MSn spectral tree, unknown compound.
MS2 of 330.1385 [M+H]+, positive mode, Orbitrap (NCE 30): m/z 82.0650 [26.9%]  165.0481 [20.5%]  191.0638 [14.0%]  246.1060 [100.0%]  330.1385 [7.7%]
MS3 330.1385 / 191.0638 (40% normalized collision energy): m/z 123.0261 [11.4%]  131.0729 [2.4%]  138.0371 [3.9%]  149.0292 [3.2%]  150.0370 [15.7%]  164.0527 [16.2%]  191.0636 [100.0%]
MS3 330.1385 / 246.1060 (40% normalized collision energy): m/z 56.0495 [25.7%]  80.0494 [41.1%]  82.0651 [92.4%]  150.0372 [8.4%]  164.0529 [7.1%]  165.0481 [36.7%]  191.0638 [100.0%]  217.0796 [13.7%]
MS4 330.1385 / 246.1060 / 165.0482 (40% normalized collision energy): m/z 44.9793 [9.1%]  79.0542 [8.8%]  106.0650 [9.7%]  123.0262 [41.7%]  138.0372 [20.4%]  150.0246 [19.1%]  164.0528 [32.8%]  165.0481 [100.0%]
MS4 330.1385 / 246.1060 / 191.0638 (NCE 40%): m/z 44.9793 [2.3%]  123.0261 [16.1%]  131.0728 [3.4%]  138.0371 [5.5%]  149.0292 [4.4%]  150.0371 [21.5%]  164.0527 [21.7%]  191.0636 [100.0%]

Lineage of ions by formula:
C16H20N5OS+, minus C6H9N3O gives C10H11N2S+
C16H20N5OS+, minus C3H4N2O gives C13H16N3S+, minus C5H7N gives C8H9N2S+
C16H20N5OS+, minus C3H4N2O gives C13H16N3S+, minus C3H5N gives C10H11N2S+
Determine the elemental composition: C16H19N5OS
Output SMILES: Cc1cccc2sc(N3CCN(Cc4nnc(C)o4)CC3)nc12
